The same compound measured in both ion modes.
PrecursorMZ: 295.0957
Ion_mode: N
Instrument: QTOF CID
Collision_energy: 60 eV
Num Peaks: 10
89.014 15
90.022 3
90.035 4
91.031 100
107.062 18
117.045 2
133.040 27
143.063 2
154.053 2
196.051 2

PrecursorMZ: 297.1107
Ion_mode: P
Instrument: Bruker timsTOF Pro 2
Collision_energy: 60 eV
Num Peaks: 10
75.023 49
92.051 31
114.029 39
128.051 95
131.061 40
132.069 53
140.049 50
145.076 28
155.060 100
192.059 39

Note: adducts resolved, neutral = 296.1030 from 295.0957 as [M-H]-, 296.1034 from 297.1107 as [M+H]+.
Assigned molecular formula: C14H12N6O2
Assign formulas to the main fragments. from the [M-H]- precursor, 133.040 C7H5N2O-, 107.062 C6H7N2-, 90.035 C6H4N-
Please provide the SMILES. c1ccc(NC(C)=O)cc1NC(=O)c1ccc2nnnn2c1
